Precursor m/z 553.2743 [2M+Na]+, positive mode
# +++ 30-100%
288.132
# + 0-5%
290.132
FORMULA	C13H19N3O3
PRECURSOR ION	C26H38N6NaO6+
INSTRUMENT	Bruker timsTOF Pro 2
COLLISION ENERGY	20 eV
CCS	233.4
